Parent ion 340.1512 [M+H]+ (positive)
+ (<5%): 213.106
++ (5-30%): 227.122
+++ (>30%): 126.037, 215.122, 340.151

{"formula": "C16H25N3OS2", "groups": "amide; tertiary amine; thioether; piperidine; thiazole", "smiles": "O=C(C1CCCN(Cc2sc(C)nc2C)C1)N1CCSCC1", "instrument": "Orbitrap ID-X", "collision_energy": "NCE 20%"}
